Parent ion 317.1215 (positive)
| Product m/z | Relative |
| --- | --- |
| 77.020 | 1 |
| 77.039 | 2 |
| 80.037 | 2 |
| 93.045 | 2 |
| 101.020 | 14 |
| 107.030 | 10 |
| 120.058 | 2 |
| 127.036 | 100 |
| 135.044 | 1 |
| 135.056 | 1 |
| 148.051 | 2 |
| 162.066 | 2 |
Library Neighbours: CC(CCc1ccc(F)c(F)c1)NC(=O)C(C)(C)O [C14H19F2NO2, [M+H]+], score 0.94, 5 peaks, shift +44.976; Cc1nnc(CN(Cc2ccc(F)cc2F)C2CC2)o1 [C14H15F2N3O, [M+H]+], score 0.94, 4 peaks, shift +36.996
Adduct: [M+H]+
Neutral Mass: 316.1136
Formula: C16H14F2N4O
Precursor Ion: C16H15F2N4O+
Smiles: Cc1noc2ncnc(N(Cc3c(F)cccc3F)C3CC3)c12
Instrument: Bruker timsTOF Pro 2
Collision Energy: 60 eV
Ccs: 164.9
